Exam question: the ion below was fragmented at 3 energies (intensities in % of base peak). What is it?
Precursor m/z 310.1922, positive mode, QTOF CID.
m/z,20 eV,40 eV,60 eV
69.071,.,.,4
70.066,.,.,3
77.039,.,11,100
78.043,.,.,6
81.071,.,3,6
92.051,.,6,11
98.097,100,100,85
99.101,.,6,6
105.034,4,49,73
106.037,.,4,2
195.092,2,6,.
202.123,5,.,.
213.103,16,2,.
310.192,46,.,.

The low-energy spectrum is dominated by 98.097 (C6H12N+), the high-energy spectrum by 77.039 (C6H5+).
{"adduct": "[M+H]+", "fragments": "213.103 C13H13N2O+; 105.034 C7H5O+; 98.097 C6H12N+; 92.051 C6H6N+; 77.039 C6H5+", "formula": "C19H23N3O", "smiles": "C1(N(Cc2ccccn2)C(=O)c2ccccc2)CCCNCC1"}
